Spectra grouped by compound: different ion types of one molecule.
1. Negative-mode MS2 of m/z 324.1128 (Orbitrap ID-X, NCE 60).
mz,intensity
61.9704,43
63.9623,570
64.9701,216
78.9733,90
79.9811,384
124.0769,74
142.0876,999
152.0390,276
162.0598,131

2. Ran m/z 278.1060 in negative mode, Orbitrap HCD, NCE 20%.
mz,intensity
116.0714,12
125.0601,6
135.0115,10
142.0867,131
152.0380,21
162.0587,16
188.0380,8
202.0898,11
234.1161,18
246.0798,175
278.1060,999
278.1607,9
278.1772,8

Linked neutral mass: 279.1146 from 324.1128 as [M+HCOO]-; 279.1133 from 278.1060 as [M-H]-
Top-ranked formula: C11H21NO5S. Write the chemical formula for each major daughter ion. from the [M-H]- precursor, 246.0798 C10H16NO4S-, 142.0867 C7H12NO2-. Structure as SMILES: COCC(C)S(=O)(=O)NC1CCC(C(=O)O)CC1.
